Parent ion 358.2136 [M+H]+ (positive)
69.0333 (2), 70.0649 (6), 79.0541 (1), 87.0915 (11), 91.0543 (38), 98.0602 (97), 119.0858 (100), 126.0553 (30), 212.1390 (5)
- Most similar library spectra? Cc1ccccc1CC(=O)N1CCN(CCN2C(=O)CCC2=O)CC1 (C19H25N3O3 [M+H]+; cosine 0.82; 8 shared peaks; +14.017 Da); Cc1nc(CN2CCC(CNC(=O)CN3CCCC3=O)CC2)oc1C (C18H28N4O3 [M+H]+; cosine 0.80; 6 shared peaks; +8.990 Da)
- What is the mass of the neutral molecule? 357.2052
- Molecular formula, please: C20H27N3O3
- Fragment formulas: 126.0553 C6H8NO2+; 119.0858 C9H11+; 98.0602 C5H8NO+; 87.0915 C4H11N2+; 70.0649 C4H8N+
- Peaks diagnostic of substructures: 70.0649 = pyrrolinium (proline/pyrrolidine immonium)
- Structure, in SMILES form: C1CN(C(=O)C(C)(C)c2ccccc2)CCN1C(=O)CN1CCCC1=O
- Which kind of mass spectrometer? Bruker timsTOF Pro 2
- Which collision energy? 40 eV
- CCS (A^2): 183.2
